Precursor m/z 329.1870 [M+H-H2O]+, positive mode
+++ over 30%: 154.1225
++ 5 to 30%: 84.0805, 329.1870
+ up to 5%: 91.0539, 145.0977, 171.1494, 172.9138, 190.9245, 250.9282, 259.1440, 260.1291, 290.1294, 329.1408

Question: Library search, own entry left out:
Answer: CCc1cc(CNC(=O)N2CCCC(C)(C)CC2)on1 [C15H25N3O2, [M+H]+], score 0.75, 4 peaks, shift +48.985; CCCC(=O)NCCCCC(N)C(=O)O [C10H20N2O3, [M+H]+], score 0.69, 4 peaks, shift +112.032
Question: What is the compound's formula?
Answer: C19H26N2O4
Question: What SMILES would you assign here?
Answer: C1CCC(NC(=O)C(C)C)CN1C(=O)CCc1ccccc1C(=O)O
Question: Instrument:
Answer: Orbitrap ID-X
Question: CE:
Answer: NCE 20
